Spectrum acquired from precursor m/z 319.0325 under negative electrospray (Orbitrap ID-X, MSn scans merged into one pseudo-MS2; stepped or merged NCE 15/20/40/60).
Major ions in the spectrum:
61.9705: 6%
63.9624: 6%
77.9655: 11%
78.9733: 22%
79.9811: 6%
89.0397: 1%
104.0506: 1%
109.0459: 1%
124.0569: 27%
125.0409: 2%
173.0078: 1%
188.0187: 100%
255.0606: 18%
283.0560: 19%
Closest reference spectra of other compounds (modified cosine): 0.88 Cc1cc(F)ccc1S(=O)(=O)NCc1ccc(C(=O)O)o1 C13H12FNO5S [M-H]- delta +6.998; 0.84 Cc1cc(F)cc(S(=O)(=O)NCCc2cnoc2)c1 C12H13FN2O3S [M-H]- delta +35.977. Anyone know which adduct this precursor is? [M+Cl]-. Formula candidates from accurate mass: C12H13FN2O3S (0.0 ppm), C10H15F3N2S2 (+0.8 ppm), C11H15ClF2O4 (+1.4 ppm), C23H8 (+1.8 ppm), C15H12N2O2S (+4.0 ppm); 24 CHNOPSFCl formulas within 5 ppm. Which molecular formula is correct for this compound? C12H13FN2O3S. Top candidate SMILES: c1ccc(F)c(C)c1S(=O)(=O)NCCc1cnoc1.
